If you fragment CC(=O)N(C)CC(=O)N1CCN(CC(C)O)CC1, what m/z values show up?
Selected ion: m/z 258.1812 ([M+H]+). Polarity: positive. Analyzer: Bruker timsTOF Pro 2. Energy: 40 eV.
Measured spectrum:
• 84.081, 4
• 86.061, 82
• 98.097, 16
• 102.093, 3
• 114.056, 57
• 127.123, 33
• 145.134, 100
• 216.172, 3
CCS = 152.7
